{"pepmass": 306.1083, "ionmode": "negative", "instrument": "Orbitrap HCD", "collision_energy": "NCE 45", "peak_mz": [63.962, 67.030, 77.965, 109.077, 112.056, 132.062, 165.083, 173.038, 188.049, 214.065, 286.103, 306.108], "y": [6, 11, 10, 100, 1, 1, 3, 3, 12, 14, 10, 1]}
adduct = [M-H]-
formula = C12H19F2N3O2S
smiles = CC(C)n1cc(S(=O)(=O)NC2CCC(F)(F)CC2)cn1
